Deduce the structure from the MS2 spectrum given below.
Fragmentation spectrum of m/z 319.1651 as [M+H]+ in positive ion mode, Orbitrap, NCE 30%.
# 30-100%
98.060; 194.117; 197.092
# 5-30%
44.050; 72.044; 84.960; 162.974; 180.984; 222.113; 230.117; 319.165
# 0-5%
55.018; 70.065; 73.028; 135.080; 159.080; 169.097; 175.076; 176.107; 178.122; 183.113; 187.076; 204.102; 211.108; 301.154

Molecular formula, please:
C17H22N2O4
Propose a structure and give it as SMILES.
COc1cccc(C2CN(C(=O)C3CCCC(=O)N3)CCO2)c1
